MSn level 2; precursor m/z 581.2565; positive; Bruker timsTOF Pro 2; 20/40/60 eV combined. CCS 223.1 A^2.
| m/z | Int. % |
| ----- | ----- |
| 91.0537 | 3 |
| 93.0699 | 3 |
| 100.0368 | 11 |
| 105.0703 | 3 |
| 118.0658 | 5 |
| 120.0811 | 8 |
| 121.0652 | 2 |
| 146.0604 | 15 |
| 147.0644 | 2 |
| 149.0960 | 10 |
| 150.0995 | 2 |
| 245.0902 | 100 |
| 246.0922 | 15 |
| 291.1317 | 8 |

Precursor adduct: [2M+H]+
Mass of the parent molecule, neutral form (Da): 290.1242
Molecular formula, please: C13H17F3N2O2
Which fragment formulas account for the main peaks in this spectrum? 149.0960 C10H13O+; 146.0604 C9H8NO+; 100.0368 C2H5F3N+
Can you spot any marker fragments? 91.0537 = benzyl/tropylium
Canonical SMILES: N(Cc1ccc(COCC)cc1)C(=O)NCC(F)(F)F
